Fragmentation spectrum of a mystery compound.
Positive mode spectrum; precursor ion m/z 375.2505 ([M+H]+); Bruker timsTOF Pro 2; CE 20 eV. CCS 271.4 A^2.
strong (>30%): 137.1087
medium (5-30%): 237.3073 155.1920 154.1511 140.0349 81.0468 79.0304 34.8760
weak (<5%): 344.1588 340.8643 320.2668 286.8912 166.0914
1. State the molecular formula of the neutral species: C19H30N6O2
2. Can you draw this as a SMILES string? Cc1noc(C)c1CNC(=O)N1CCN(Cc2cnn(C(C)(C)C)c2)CC1
